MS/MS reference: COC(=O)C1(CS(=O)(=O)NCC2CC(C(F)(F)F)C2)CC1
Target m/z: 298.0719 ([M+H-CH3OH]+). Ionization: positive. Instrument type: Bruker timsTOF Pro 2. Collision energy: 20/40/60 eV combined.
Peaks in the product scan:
strong (>30%): 162.0228 [C5H8NO3S+] 117.0513 [C6H7F2+] 110.0610 298.0746 [C11H15F3NO3S+]
medium (5-30%): 278.0667 [C11H14F2NO3S+] 77.0384 [C6H5+] 162.0299 97.0453 [C6H6F+] 144.0139 77.0192 [C3H3F2+]
CCS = 156.1
